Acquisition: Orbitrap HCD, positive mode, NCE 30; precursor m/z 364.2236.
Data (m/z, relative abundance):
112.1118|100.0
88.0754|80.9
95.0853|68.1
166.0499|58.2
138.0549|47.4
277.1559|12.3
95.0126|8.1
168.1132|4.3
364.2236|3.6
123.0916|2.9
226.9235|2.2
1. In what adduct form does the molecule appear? [M+H]+
2. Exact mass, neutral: 363.2158
3. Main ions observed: 166.0499 C8H8NO3+; 138.0549 C7H8NO2+; 112.1118 C7H14N+; 95.0853 C7H11+; 88.0754 C4H10NO+
4. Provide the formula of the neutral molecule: C19H29N3O4
5. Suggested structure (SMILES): C1COCCN1C1(CNC(=O)C(C)NC(=O)c2ccoc2)CCCCC1
